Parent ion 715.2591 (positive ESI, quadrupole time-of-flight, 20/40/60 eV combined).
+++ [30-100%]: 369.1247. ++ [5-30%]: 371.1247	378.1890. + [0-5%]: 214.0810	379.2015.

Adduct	[2M+Na]+
Neutral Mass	346.1351
Formula	C18H22N2O3S
